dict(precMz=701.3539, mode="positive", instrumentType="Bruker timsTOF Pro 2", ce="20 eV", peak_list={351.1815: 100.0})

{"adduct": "[2M+H]+", "formula": "C20H22N4O2", "precursor_ion": "C40H45N8O4+", "fragments": "351.1815 C20H23N4O2+", "rdbe": "12"}
